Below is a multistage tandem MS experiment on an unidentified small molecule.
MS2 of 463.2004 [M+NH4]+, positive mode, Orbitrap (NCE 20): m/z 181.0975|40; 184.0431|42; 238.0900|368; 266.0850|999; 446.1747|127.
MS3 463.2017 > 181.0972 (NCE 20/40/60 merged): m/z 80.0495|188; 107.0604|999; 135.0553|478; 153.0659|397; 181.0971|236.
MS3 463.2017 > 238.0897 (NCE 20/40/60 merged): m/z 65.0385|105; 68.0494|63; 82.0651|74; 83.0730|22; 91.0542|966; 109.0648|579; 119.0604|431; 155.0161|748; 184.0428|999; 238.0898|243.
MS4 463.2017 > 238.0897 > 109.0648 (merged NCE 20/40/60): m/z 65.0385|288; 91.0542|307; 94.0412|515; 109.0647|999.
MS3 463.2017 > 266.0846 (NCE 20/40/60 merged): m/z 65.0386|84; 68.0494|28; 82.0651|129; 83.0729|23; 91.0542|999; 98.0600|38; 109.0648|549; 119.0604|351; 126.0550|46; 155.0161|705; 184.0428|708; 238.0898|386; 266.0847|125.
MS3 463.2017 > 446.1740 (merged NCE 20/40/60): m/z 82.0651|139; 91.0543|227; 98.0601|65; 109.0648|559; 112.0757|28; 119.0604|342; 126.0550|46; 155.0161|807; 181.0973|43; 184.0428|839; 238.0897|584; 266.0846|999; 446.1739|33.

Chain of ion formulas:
C22H31N4O5S+ -(C13H18N2O3S)-> C9H13N2O2+
C22H31N4O5S+ -(C10H15N3O3)-> C12H16NO2S+
C22H31N4O5S+ -(C9H15N3O2)-> C13H16NO3S+
C22H31N4O5S+ -(H3N)-> C22H28N3O5S+
Formula: C22H27N3O5S
Smiles: CCOC(=O)Nc1ccc(NC(=O)C2CCN(S(=O)(=O)c3ccc(C)cc3)CC2)cc1
